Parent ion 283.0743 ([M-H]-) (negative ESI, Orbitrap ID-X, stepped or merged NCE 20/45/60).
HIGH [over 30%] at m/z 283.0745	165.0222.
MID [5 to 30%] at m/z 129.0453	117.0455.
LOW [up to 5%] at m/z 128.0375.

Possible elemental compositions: C18H11F3 (+1.0 ppm), C15H13ClN4 (-4.6 ppm), C15H18ClFS (+4.9 ppm); 22 CHNOPSFCl formulas within 5 ppm
Candidate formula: C15H13ClN4
Identify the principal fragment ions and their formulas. 129.0453 C8H5N2-, 128.0375 C8H4N2-
Fragment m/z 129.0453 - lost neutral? C7H7ClN2
Detected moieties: aniline nitrogen, benzene ring, pyrimidine, aryl chloride
Give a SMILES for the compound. Cc1ccc(Nc2nc(N)c3ccccc3n2)cc1Cl
Identify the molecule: RPW-24
